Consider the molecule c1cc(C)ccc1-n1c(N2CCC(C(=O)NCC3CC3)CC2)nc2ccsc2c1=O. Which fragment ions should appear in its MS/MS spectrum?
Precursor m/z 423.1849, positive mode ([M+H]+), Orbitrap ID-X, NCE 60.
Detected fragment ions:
strong (>30%): 241.043
medium (5-30%): 112.076 146.060 270.070 282.070 324.117
weak (<5%): 55.054 95.990 214.032 259.054 268.054 352.111
